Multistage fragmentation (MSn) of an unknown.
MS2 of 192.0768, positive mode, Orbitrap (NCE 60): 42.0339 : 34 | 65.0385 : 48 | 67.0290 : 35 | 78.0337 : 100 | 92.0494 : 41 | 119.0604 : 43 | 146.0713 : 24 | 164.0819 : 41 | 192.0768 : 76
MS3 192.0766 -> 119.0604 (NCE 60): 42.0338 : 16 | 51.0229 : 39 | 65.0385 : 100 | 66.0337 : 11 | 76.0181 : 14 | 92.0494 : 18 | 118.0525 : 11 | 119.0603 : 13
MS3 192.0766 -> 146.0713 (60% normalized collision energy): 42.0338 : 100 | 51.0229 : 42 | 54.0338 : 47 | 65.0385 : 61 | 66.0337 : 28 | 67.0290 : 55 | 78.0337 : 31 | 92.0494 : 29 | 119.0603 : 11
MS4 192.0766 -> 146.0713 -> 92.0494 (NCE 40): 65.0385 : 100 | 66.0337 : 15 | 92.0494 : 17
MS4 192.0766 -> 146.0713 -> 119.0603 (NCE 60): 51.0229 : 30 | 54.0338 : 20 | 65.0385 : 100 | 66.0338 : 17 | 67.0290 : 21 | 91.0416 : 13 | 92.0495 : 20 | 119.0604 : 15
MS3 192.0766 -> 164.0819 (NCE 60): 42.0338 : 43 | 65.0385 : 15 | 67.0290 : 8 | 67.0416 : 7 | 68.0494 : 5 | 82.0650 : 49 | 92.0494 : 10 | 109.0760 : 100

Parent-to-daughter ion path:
C9H10N3O2+ -(CH2O2)-> C8H8N3+ -(C2H2N2)-> C6H6N+
C9H10N3O2+ -(CH2O2)-> C8H8N3+ -(CHN)-> C7H7N2+
C9H10N3O2+ -(CO)-> C8H10N3O+
ADDUCT	[M+H]+
FORMULA	C9H9N3O2
SMILES	n12ncc(C(=O)O)c1nc(C)cc2C
